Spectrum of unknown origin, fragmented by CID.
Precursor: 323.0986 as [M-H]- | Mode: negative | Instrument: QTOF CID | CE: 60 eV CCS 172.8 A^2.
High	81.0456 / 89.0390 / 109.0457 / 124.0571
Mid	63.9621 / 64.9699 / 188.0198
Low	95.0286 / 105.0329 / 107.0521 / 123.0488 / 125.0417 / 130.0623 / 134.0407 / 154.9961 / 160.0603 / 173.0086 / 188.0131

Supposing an [M-H]- ion, M works out to 323.0986 + 1.0073 = 324.1059 Da.
Mass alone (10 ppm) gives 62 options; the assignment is C14H17FN4O2S, error +0.8 ppm, RDBE 8.
Diagnostic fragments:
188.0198 C7H7FNO2S-, loss of C7H9N3
160.0603 C7H11FNS-, loss of C7H5N3O2
109.0457 C7H6F-, loss of C7H10N4O2S
89.0390 C7H5-, loss of C7H11FN4O2S
81.0456 C4H5N2-, loss of C10H11FN2O2S
64.9699 HO2S-, loss of C14H15FN4
63.9621 O2S-, loss of C14H16FN4
Annotated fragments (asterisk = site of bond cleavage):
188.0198 *NS(=O)(=O)c1cccc(F)c1C
109.0457 *c1cccc(F)c1C
89.0390 *c1cccc(*)c1C
Pretty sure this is Cc1c(F)cccc1S(=O)(=O)NCc1nnc(C)n1C1CC1 - formula checks out as C14H17FN4O2S.
